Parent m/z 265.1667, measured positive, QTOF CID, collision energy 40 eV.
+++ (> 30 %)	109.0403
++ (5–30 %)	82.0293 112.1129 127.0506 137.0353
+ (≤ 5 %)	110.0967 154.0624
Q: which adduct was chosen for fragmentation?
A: [M+H]+
Q: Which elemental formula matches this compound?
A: C13H20N4O2
Q: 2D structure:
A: COc1cnc(C(=O)N2CCC(CCN)CC2)nc1
Q: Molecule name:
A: 2-[1-(5-methoxypyrimidine-2-carbonyl)piperidin-4-yl]ethan-1-amine
